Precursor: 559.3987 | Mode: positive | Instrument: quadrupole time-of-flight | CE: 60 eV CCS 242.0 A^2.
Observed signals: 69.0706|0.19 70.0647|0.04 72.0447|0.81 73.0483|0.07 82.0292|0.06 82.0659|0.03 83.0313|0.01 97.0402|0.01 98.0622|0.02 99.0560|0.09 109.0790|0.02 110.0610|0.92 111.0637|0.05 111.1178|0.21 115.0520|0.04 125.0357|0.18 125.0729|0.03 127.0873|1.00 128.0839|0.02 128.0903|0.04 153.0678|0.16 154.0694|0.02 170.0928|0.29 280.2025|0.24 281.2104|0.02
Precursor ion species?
[2M+H]+
Neutral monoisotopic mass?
279.1947
Deduce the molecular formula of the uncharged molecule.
C15H25N3O2
Rings/DBs:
5
Can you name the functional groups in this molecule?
urea
Connectivity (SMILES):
CCc1cc(CNC(=O)NC(C)C2CCCCC2)on1
